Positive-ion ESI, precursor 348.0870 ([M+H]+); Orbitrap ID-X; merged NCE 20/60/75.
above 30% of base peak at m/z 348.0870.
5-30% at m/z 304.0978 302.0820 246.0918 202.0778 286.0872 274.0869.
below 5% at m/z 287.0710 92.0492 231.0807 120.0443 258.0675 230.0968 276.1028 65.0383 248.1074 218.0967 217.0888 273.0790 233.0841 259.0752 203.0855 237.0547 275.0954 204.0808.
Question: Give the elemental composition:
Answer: C20H13NO5
Question: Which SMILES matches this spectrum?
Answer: Nc1ccc2c(c1)C(=O)OC21c2ccc(O)cc2Oc2cc(O)ccc21
Question: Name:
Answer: 5-Aminofluorescein
